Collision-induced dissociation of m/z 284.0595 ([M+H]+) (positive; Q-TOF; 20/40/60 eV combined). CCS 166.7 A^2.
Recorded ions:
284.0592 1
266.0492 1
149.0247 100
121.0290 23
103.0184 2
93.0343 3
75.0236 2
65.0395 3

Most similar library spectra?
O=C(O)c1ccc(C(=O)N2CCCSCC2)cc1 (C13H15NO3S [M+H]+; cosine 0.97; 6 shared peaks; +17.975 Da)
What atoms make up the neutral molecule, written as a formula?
C12H13NO5S
Q: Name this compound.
3-[(1,1-dioxo-1lambda6-thiolan-3-yl)carbamoyl]benzoic acid
Structure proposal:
O=C(O)c1cccc(C(=O)NC2CCS(=O)(=O)C2)c1
